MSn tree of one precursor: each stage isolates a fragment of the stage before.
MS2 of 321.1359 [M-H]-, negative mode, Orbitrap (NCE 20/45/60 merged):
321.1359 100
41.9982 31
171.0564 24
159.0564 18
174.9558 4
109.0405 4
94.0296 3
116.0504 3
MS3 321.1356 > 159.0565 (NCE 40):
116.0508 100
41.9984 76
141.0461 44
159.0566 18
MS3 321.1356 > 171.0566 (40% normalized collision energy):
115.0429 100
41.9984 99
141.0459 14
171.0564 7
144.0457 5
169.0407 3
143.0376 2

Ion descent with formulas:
C18H17N4O2- -(C9H10N2O)-> C9H7N2O-
C18H17N4O2- -(C8H10N2O)-> C10H7N2O-
Neutral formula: C18H18N4O2. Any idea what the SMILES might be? Cc1ccc(=O)n(CC2CN(C(=O)c3ccc4cc[nH]c4c3)C2)n1.
